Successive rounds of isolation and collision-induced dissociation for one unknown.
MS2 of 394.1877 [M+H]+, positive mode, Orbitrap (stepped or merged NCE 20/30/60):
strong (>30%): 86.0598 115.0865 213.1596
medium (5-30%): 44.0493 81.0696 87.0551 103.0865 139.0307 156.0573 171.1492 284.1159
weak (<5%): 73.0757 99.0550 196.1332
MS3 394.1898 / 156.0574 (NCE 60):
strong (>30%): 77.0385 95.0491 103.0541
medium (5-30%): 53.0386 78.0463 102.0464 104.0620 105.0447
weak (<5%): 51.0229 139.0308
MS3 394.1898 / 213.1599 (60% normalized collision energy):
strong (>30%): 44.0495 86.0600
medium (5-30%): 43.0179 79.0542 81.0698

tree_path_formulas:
C20H29ClN3O3+, minus C12H18N2O3 gives C8H11ClN+
C20H29ClN3O3+, minus C9H8ClNO gives C11H21N2O2+
Molecular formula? C20H28ClN3O3
Suggested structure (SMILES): C1CC2(CCO1)CCN(C(=O)NCCc1ccc(Cl)cc1)CCN2C(C)=O
